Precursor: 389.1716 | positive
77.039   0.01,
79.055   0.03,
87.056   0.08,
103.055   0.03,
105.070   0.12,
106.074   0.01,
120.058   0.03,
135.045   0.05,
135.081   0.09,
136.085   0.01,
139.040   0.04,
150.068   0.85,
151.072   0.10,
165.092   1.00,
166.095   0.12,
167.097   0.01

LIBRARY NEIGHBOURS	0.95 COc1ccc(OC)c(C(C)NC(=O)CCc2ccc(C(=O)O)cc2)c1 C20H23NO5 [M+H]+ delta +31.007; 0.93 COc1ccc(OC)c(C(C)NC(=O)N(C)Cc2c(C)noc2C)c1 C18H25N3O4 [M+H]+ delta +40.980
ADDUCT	[M+H]+
CANDIDATE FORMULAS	C18H29O7P (-2.0 ppm), C20H24N2O6 (+2.3 ppm), C22H29O2PS (+4.5 ppm), C14H25N6O5P (+4.9 ppm), C15H24F4N2O5 (+5.6 ppm); 108 CHNOPSFCl formulas within 10 ppm
FORMULA	C20H24N2O6
FRAGMENTS	165.092 C10H13O2+; 150.068 C9H10O2+; 135.081 C9H11O+; 105.070 C8H9+; 87.056 C3H7N2O+
GROUPS	methoxy; urea; benzene ring
SMILES	COc1ccc(OC)c(C(C)NC(=O)NCCOc2ccc3c(c2)OCO3)c1
INSTRUMENT	Bruker timsTOF Pro 2
COLLISION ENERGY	40 eV
CCS	186.9
